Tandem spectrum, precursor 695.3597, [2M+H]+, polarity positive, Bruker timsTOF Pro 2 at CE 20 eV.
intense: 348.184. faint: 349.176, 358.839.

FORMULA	C17H22FN5O2
